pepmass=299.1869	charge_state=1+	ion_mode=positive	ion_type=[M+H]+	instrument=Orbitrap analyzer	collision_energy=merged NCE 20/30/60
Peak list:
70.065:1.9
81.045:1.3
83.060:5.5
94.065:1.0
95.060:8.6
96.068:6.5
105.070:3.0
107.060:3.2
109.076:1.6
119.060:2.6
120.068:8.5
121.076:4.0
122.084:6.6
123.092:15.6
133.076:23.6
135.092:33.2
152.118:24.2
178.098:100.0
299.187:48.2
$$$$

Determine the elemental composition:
C17H22N4O
Any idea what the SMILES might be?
Cn1ccnc1C1CCN(C(=O)NCCc2ccccc2)C1
